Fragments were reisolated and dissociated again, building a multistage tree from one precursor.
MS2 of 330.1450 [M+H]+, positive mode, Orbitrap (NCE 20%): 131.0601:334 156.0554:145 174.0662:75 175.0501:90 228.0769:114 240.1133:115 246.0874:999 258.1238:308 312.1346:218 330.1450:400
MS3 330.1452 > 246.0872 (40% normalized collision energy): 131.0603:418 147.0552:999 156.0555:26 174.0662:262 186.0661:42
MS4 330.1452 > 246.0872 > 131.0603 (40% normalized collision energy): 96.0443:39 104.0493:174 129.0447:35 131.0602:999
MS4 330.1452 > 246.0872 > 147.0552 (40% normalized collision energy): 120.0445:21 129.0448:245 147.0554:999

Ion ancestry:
C17H20N3O4+ -(C5H8O)-> C12H12N3O3+ -(C4H5NO3)-> C8H7N2+
Empirical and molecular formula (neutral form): C17H19N3O4
SMILES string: O=C(O)CCN(C(=O)c1nccc2cccnc12)C1CCOCC1
